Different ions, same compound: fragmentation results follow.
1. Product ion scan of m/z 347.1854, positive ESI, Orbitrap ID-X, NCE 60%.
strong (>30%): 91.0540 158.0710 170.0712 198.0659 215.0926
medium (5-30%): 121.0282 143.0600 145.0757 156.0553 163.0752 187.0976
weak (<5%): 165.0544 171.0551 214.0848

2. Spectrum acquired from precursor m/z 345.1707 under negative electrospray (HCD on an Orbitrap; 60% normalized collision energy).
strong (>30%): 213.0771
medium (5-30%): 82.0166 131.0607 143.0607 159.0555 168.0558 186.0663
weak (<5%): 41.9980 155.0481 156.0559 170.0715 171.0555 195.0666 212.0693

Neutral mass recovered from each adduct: 346.1781 from 347.1854 as [M+H]+; 346.1780 from 345.1707 as [M-H]-.
Give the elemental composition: C21H22N4O
What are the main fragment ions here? from the [M-H]- precursor, 213.0771 C11H9N4O-; 186.0663 C10H8N3O-; 168.0558 C10H6N3-; 143.0607 C9H7N2-; 131.0607 C8H7N2-
What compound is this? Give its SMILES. CC(CCc1ccccc1)N1CC(O)=C(c2nc3ccccc3[nH]2)C1=N
